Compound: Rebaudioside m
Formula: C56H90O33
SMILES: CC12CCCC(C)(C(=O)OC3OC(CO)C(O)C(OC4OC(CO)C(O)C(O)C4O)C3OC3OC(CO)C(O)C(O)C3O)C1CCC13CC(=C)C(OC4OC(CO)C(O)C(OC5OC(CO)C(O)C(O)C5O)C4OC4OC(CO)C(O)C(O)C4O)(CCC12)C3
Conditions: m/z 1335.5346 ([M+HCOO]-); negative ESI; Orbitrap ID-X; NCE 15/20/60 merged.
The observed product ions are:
	71.013: 17
	85.029: 13
	101.024: 13
	113.024: 17
	317.211: 100
	413.232: 18
	479.263: 21
